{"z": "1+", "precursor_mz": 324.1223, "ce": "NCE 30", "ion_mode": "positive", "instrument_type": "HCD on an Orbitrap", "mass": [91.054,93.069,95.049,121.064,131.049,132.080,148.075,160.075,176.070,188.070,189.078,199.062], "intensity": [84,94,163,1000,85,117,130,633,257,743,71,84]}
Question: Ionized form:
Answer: [M+H-H2O]+
Question: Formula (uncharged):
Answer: C19H19NO5
Question: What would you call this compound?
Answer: N-[2-(furan-2-yl)-2-(furan-3-yl)-2-hydroxyethyl]-2-(2-methylphenoxy)acetamide
Question: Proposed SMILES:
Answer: Cc1ccccc1OCC(=O)NCC(O)(c1ccoc1)c1ccco1
